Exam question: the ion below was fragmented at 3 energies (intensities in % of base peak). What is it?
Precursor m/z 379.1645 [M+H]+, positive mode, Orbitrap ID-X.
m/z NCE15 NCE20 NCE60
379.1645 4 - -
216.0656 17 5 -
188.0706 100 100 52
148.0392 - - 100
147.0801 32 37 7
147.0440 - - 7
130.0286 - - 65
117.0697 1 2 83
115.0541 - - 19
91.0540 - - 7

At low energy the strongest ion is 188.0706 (C11H10NO2+), but at high energy 148.0392 (C8H6NO2+) outgrows it.
Which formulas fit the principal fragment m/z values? 216.0656 C12H10NO3+; 188.0706 C11H10NO2+; 148.0392 C8H6NO2+; 147.0801 C10H11O+; 130.0286 C8H4NO+; 117.0697 C9H9+; 115.0541 C9H7+. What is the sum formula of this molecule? C22H22N2O4. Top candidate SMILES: CC(C)(C(=O)NCc1cccc2c1CCOC2)N1C(=O)c2ccccc2C1=O.
